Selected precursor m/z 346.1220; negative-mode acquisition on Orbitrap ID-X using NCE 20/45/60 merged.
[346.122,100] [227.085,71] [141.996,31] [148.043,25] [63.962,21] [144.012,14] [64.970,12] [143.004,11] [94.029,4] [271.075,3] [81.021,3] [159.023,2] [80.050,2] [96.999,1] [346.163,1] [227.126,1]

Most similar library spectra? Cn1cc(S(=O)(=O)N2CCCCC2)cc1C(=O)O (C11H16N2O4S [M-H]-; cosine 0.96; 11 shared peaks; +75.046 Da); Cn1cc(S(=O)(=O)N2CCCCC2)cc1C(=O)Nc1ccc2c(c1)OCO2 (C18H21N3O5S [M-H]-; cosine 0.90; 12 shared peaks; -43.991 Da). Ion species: [M-H]-. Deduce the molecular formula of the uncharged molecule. C17H21N3O3S. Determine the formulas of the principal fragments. 227.085 C10H15N2O2S-; 148.043 C5H10NO2S-; 144.012 C5H6NO2S-; 143.004 C5H5NO2S-; 141.996 C5H4NO2S-; 64.970 HO2S-; 63.962 O2S-. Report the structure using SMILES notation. Cn1cc(S(=O)(=O)N2CCCCC2)cc1C(=O)Nc1ccccc1. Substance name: 1-METHYL-N-PHENYL-4-(PIPERIDINE-1-SULFONYL)-1H-PYRROLE-2-CARBOXAMIDE.
